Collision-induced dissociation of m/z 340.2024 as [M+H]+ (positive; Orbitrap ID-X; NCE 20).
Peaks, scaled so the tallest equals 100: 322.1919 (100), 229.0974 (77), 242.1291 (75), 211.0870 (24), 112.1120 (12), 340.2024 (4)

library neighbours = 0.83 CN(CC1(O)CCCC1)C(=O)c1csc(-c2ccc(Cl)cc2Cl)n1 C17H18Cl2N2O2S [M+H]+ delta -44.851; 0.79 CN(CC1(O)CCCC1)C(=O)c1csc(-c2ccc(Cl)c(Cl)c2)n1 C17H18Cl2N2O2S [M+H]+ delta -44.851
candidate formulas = C20H25N3O2 (+1.3 ppm), C17H26FN3O3 (-2.1 ppm), C17H29ClF3N (+3.1 ppm); 14 CHNOPSFCl formulas within 5 ppm
formula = C20H25N3O2
fragments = 322.1919 C20H24N3O+, 242.1291 C14H16N3O+, 229.0974 C13H13N2O2+, 211.0870 C13H11N2O+, 112.1120 C7H14N+
neutral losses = H2O (water) to 322.1919
smiles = CN(CC1(O)CCCC1)C(=O)c1nn(-c2ccccc2)c2c1CCC2
